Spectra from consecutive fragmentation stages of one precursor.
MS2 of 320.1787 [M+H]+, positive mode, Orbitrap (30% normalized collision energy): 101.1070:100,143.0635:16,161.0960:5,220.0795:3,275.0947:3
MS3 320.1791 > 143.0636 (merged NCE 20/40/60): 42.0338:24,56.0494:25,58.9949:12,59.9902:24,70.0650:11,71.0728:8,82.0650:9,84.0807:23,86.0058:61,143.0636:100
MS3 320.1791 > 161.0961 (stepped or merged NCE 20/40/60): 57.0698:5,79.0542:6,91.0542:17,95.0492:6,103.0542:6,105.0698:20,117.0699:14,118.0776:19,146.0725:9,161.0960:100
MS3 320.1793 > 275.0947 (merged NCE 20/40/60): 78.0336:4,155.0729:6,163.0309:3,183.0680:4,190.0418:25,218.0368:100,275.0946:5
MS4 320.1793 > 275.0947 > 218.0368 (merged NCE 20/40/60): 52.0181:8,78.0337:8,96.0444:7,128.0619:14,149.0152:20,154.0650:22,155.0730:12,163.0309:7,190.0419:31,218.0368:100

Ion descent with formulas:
C17H26N3OS+ -(C11H15NO)-> C6H11N2S+
C17H26N3OS+ -(C6H13N3S)-> C11H13O+
Molecular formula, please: C17H25N3OS
Identify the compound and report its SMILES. CN1CCN(C(=S)NC(=O)c2ccc(C(C)(C)C)cc2)CC1
